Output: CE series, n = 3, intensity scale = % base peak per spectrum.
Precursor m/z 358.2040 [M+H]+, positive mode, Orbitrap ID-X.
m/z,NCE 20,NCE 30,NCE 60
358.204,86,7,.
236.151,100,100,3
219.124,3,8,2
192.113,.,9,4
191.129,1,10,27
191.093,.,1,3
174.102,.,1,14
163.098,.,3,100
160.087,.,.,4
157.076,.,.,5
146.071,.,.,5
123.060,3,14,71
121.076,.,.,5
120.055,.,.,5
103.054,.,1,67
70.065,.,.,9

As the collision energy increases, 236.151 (C11H18N5O+) gives way to 163.098 (C8H11N4+) as the dominant ion.
Major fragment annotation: 236.151 C11H18N5O+, 191.129 C10H15N4+, 174.102 C10H12N3+, 163.098 C8H11N4+, 123.060 C8H8F+, 103.054 C8H7+. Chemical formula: C19H24FN5O. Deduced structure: Cc1nc(C(N)=O)nc(N2CCC(NC(C)c3ccccc3F)C2)c1C.
